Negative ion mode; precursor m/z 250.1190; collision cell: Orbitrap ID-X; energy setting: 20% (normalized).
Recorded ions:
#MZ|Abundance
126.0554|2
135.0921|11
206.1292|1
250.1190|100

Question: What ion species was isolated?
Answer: [M-H]-
Question: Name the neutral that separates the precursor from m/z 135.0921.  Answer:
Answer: C4H5NO3
Question: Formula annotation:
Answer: C12H17N3O3
Question: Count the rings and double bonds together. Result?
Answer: 6
Question: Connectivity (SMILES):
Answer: CCN1C(=O)CC(C(=O)O)C1c1cnn(C)c1C
